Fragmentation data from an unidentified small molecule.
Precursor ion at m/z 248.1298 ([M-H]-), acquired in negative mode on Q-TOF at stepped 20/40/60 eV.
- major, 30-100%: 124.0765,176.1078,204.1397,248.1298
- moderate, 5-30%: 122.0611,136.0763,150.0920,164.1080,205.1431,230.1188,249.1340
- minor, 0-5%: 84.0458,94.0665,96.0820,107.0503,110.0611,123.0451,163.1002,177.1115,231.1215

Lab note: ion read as [M-H]-, so M = 248.1298 + 1.0073 = 249.1371 Da.
Even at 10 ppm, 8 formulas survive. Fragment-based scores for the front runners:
C11H20FNO4 -2.2 ppm, 52%
C14H19NO3 +2.3 ppm, 91%
C9H20ClN5O +5.8 ppm, 48%
C8H20N5O2P +6.5 ppm, 61%
C7H16FN7O2 +8.5 ppm, 55%
Preferred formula C14H19NO3 -- +2.3 ppm, RDBE 6, strongest fragment support.
Consistent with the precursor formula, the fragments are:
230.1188 C14H16NO2-, loss of water (H2O)
204.1397 C13H18NO-, loss of carbon dioxide (CO2)
176.1078 C11H14NO-, loss of C3H4O2
164.1080 C10H14NO-, loss of C4H4O2
150.0920 C9H12NO-, loss of C5H6O2
136.0763 C8H10NO-, loss of C6H8O2
124.0765 C7H10NO-, loss of C7H8O2
In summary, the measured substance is C(=O)(NC1CC1C1CC1C(=O)O)C1(C)CC(=C)C1, of composition C14H19NO3.
